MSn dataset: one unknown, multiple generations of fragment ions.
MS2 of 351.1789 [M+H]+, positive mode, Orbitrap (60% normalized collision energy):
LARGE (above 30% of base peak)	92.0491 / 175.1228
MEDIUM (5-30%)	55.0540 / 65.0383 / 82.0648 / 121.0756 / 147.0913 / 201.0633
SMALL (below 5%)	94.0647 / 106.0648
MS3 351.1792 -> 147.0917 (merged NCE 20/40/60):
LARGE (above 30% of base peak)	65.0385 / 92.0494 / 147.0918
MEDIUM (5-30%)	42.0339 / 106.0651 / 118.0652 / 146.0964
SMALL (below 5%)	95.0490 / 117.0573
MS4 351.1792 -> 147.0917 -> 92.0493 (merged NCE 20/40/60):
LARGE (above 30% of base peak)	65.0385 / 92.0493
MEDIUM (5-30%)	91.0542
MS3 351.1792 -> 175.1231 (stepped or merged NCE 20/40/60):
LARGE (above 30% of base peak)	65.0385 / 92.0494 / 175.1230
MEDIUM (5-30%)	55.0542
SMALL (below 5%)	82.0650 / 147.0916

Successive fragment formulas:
C18H22F3N4+ -(C9H11F3N2)-> C9H11N2+ -(C3H5N)-> C6H6N+
C18H22F3N4+ -(C7H7F3N2)-> C11H15N2+
- Write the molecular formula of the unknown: C18H21F3N4
- Output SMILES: FC(F)(F)c1cccnc1N(C)C1CCCN(Cc2ccncc2)C1
